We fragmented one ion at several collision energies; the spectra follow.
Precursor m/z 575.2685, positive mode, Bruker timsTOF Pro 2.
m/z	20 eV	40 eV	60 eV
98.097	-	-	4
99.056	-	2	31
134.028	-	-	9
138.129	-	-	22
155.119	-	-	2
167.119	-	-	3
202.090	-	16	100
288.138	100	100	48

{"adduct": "[2M+H]+", "fragments": "202.090 C9H16NO2S+; 138.129 C9H16N+; 99.056 C4H7N2O+", "formula": "C12H21N3O3S", "smiles": "O=C1NCCN1CC1CCN(S(=O)(=O)C2CC2)CC1"}
